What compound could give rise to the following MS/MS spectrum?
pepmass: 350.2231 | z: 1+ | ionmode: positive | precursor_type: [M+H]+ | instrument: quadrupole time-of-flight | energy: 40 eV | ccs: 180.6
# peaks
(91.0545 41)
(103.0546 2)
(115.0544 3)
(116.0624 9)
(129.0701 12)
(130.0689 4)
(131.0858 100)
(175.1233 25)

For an [M+H]+ ion, the uncharged species has mass 350.2231 - 1.0073 = 349.2158 Da.
Taking C22H27N3O from the 20 candidates at 10 ppm (+1.2 ppm error, RDBE 11).
With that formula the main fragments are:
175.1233 C11H15N2+, loss of C11H13NO
131.0858 C10H11+, loss of C12H17N3O
129.0701 C10H9+, loss of C12H19N3O
116.0624 C9H8+, loss of C13H20N3O
91.0545 C7H7+, loss of C15H21N3O; benzyl/tropylium
Structural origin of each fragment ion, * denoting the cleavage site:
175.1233 *CN1CCC(Cc2ccncc2)C1
131.0858 *C(c1ccccc1)C1CC1
129.0701 *C(c1ccccc1)C1CC1
91.0545 *C(*)c1ccccc1
Everything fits O=C(CN1CCC(Cc2ccncc2)C1)NC(c1ccccc1)C1CC1, a C22H27N3O molecule.
